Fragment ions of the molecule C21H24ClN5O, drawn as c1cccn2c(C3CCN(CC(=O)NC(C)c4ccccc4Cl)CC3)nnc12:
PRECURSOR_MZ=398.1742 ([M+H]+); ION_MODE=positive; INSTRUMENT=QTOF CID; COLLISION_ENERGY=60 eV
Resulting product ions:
68.051 3
77.040 4
80.051 4
81.058 5
94.066 7
96.081 100
103.055 13
139.032 8
172.088 6
CCS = 196.8
